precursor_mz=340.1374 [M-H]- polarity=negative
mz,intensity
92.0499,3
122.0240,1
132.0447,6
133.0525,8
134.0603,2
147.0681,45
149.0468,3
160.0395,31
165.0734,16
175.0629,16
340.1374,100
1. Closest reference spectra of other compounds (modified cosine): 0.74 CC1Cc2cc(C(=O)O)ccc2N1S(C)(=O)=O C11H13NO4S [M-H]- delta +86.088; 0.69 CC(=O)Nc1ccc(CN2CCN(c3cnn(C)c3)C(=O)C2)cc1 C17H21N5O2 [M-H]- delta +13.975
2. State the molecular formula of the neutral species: C20H23NO2S
3. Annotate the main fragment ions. 175.0629 C10H9NO2-, 165.0734 C10H13S-, 160.0395 C9H6NO2-, 147.0681 C9H9NO-, 133.0525 C8H7NO-
4. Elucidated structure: CC(=O)Nc1ccc(C(=O)CSc2ccc(C(C)(C)C)cc2)cc1
5. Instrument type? Orbitrap ID-X
6. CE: stepped or merged NCE 20/45/60
